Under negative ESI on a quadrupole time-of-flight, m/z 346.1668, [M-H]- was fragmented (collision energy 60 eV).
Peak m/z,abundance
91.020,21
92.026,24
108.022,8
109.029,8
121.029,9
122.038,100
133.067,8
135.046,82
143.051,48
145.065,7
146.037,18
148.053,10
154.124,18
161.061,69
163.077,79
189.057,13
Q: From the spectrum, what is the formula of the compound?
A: C19H25NO5
Q: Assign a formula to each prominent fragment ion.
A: 163.077 C10H11O2-; 161.061 C10H9O2-; 146.037 C9H6O2-; 143.051 C10H7O-; 135.046 C8H7O2-; 122.038 C7H6O2-; 92.026 C6H4O-; 91.020 C6H3O-
Q: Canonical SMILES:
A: C1(C(=O)O)CCC(=O)N(CC(C)(C)C)C1c1cccc2c1OCCO2
